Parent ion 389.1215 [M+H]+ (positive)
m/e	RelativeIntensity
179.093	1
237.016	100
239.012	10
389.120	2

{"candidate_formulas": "C24H18ClFN2 (-0.1 ppm), C17H20N6OS2 (+0.6 ppm), C15H11F3N10 (+5.7 ppm); 158 CHNOPSFCl formulas within 10 ppm", "formula": "C17H20N6OS2", "rdbe": "11", "smiles": "s1c(C(=O)N2CCC(n3cncn3)CC2)cc2sc(N3CCCC3)nc12", "instrument": "Bruker timsTOF Pro 2", "collision_energy": "20 eV", "ccs": "195.9"}
